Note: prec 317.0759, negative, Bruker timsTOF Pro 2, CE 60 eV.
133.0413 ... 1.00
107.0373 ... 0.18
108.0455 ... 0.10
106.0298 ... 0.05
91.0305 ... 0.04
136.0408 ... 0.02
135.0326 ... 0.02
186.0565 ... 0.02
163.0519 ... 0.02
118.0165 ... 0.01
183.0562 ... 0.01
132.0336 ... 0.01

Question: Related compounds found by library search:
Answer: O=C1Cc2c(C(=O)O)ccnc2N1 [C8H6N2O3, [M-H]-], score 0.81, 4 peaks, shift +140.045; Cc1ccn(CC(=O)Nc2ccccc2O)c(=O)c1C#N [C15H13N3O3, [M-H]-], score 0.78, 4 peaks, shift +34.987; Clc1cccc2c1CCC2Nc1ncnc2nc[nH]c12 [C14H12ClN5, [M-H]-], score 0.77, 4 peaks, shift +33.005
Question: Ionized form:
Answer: [M-H]-
Question: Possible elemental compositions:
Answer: C13H13F3N2O4 (+1.4 ppm), C9H12F2N8OS (+2.8 ppm), C13H16F2N2O3S (-5.6 ppm), C10H14N4O8 (+6.3 ppm); 74 CHNOPSFCl formulas within 10 ppm
Question: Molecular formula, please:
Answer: C13H13F3N2O4
Question: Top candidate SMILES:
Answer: Cc1cc(=O)[nH]cc1C(=O)N1CC(C(=O)O)C(C(F)(F)F)C1
